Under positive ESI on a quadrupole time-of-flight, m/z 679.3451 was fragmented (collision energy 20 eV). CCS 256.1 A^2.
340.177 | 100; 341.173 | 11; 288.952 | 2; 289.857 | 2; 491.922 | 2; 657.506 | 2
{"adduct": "[2M+H]+", "formula": "C18H21N5O2", "precursor_ion": "C36H43N10O4+", "fragments": "340.177 C18H22N5O2+", "rdbe": "11"}
